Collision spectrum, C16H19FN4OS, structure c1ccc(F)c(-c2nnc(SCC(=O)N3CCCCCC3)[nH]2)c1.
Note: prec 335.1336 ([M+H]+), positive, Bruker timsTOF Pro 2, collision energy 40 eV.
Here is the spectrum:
+++ [30-100%]: [208.0348 [C9H7FN3S+]]
++ [5-30%]: [100.1133 [C6H14N+]; 122.0409; 149.0517; 164.0628 [C8H7FN3+]; 179.0084 [C8H4FN2S+]; 236.0295 [C10H7FN3OS+]]
+ [0-5%]: [98.0973 [C6H12N+]]
CCS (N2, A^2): 177.4
